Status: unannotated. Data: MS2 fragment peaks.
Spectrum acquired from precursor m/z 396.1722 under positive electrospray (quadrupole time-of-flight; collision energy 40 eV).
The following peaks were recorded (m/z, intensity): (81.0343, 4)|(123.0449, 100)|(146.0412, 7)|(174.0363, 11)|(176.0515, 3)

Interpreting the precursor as [M+H]+ gives M = 396.1722 - 1.0073, i.e. 395.1649 Da.
Taking C22H22FN3O3 from the 103 candidates at 10 ppm (+1.0 ppm error, RDBE 13).
Main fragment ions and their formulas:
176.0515 C10H7FNO+, loss of C12H16N2O2
174.0363 C10H5FNO+, loss of C12H18N2O2
146.0412 C9H5FN+, loss of C13H18N2O3
Portions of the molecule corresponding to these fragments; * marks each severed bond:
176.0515 *C(=O)c1cnc2ccc(F)cc2c1
174.0363 *C(=O)c1cnc2ccc(F)cc2c1
146.0412 *c1cnc2ccc(F)cc2c1
We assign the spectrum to N-[1-(6-fluoroquinoline-3-carbonyl)piperidin-4-yl]-2,5-dimethylfuran-3-carboxamide, formula C22H22FN3O3, SMILES Cc1oc(C)cc1C(=O)NC1CCN(C(=O)c2cnc3ccc(F)cc3c2)CC1.
